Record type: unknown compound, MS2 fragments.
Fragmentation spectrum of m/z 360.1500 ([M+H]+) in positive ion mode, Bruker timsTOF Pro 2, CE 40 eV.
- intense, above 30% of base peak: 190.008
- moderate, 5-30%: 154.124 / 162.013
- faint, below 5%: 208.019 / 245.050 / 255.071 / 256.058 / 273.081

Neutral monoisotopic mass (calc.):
359.1416
Annotated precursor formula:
C17H22N5O2S+
Propose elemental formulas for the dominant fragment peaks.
255.071 C13H11N4S+, 190.008 C8H4N3OS+, 162.013 C7H4N3S+, 154.124 C9H16NO+
Label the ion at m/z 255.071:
C13H11N4S+
If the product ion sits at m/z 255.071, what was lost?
C4H11NO2
Molecular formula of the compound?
C17H21N5O2S
Compute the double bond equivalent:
10
What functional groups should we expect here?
amide; tertiary amine; morpholine; pyrrolidine; thiazole
Assigned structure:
CC1C(N2CCOCC2)CCN1C(=O)c1csc(-c2cnccn2)n1
